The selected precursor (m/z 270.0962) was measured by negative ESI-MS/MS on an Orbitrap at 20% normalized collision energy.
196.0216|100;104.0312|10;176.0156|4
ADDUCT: [M-H]-
CANDIDATE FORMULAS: C10H16F3NO4 (+1.2 ppm), C16H17NOS (+1.4 ppm), C7H18ClN5O4 (-4.6 ppm); 9 CHNOPSFCl formulas within 5 ppm
FORMULA: C10H16F3NO4
PRECURSOR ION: C10H15F3NO4-
SMILES: N(C(=O)OC(C)(C)C)C(CCC(F)(F)F)C(=O)O
